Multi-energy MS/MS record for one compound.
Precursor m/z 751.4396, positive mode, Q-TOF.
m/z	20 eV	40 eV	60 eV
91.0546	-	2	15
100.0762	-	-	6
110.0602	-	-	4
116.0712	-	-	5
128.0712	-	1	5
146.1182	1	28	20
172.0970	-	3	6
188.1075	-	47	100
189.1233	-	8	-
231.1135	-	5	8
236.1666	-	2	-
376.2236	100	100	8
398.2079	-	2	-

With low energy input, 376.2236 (C20H30N3O4+) is the prominent product ion; with high energy input, 188.1075 (C12H14NO+) is.
Adduct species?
[2M+H]+
Top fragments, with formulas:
376.2236 C20H30N3O4+, 188.1075 C12H14NO+, 146.1182 C7H16NO2+, 91.0546 C7H7+
Chemical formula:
C20H29N3O4
Putative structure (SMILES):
CCOCC1CN(C(=O)NC2CC(=O)N(Cc3ccccc3)C2C)CCO1
